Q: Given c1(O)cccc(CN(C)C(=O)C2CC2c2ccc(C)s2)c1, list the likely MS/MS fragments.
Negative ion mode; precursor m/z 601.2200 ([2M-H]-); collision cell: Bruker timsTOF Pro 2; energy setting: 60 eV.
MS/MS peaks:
low abundance, below 5%: m/z 134.0612 [C8H8NO-], 174.0545 [C10H8NO2-], 202.0868 [C12H12NO2-], 258.0960 [C15H16NOS-], 266.1190
less abundant, 5-30%: m/z 106.0432 [C7H6O-], 136.0773 [C8H10NO-], 137.0433 [C8H9S-], 176.0718 [C10H10NO2-], 188.0718 [C11H10NO2-], 194.0641 [C10H12NOS-], 243.0847
abundant, above 30% of base peak: m/z 300.1063 [C17H18NO2S-]
